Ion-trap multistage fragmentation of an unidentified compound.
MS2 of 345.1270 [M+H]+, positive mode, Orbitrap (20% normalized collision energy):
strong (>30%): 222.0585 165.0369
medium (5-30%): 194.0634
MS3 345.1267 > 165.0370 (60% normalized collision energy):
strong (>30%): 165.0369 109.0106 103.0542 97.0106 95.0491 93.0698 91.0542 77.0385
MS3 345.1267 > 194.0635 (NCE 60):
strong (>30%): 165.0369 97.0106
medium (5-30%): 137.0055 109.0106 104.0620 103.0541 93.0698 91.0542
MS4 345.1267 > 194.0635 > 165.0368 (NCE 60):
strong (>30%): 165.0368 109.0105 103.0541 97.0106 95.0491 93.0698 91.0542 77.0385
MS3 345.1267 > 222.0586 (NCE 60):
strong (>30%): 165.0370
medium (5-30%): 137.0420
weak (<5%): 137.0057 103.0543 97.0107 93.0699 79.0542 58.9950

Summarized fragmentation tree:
C18H21N2O3S+ -(C9H12N2O2)-> C9H9OS+
C18H21N2O3S+ -(C8H9NO2)-> C10H12NOS+ -(CH3N)-> C9H9OS+
C18H21N2O3S+ -(C7H9NO)-> C11H12NO2S+
1. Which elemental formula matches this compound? C18H20N2O3S
2. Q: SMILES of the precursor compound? COc1cccc(NC(=O)CNC(=O)c2cc3c(s2)CCCC3)c1
